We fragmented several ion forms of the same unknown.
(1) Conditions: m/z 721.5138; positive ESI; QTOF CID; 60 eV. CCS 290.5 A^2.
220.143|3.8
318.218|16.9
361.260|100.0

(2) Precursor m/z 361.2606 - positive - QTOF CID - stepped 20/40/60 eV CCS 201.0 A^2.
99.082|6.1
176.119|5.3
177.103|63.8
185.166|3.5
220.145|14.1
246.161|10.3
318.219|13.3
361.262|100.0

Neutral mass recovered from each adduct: 360.2533 from 721.5138 as [2M+H]+, 360.2533 from 361.2606 as [M+H]+.
- Which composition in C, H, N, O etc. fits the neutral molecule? C20H32N4O2
- Which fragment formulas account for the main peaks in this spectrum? from the [M+H]+ precursor, 318.219 C18H28N3O2+, 246.161 C14H20N3O+, 220.145 C12H18N3O+, 177.103 C10H13N2O+, 99.082 C6H11O+
- SMILES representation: O=C(c1cc(C2CCCCC2)n[nH]1)N1CCN(CC2CCOCC2)CC1
